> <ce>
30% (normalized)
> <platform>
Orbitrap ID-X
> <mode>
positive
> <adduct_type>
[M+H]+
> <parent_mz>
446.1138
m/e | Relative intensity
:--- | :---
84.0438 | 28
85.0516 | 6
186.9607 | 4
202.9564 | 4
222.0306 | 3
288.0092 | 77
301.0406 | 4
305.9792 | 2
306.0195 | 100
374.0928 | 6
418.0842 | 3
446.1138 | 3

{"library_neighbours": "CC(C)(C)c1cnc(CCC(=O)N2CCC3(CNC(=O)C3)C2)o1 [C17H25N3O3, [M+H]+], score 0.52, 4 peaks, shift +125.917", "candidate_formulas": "C15H15F4N9OS (+2.0 ppm), C18H24ClN3O6S (-2.0 ppm), C10H26Cl2FN7O5S (-2.7 ppm), C11H21ClF5N7O2S (-4.7 ppm); 149 CHNOPSFCl formulas within 5 ppm", "formula": "C18H24ClN3O6S", "fragments": "374.0928 C15H21ClN3O4S+, 301.0406 C12H14ClN2O3S+, 288.0092 C11H11ClNO4S+, 202.9564 C7H4ClO3S+, 186.9607 C7H4ClO2S+, 85.0516 C4H7NO+, 84.0438 C4H6NO+", "groups": "amide; sulfonamide; carbamate; benzene ring; piperazine; morpholine; aryl chloride", "smiles": "CCOC(=O)N1CCN(C(=O)c2ccc(Cl)c(S(=O)(=O)N3CCOCC3)c2)CC1"}
